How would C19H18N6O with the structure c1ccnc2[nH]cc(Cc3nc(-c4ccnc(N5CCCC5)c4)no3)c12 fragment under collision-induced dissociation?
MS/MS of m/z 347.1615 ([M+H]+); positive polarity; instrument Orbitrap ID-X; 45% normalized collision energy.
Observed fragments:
**large (> 30 %)** 174.103 189.113 [C10H13N4+]
**medium (5–30 %)** 131.060 [C8H7N2+] 132.056 [C7H6N3+] 147.066 [C7H7N4+] 172.087 190.097 347.161 [C19H19N6O+]
